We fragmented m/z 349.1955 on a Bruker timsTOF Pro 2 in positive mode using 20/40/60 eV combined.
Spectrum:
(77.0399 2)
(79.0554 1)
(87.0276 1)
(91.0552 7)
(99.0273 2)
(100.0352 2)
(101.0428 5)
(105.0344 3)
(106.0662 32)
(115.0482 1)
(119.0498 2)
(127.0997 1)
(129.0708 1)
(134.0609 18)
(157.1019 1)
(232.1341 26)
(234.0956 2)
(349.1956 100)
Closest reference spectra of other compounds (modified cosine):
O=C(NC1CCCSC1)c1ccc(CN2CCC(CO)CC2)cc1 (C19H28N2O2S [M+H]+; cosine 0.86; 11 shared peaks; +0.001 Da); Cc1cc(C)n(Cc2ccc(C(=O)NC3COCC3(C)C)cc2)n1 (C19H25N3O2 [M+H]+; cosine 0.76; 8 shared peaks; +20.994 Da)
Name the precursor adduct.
[M+H]+
Elemental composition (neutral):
C19H28N2O2S
Inferred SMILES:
C(O)C1CCN(Cc2ccc(C(=O)NCC3CCCS3)cc2)CC1
